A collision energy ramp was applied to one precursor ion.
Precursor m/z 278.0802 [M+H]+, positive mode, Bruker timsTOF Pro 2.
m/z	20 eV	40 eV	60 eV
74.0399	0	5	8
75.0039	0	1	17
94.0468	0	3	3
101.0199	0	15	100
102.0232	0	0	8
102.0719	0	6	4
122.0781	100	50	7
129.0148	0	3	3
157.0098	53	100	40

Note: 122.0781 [C5H10F2N+] is the top peak at low CE, replaced by 101.0199 [C5H3F2+] once the energy is high.
{"fragments": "157.0098 C7H3F2O2+, 122.0781 C5H10F2N+, 101.0199 C5H3F2+, 75.0039 C3HF2+", "formula": "C12H11F4NO2", "smiles": "O=C(c1c(O)cc(F)cc1F)N(CC(F)F)C1CC1"}
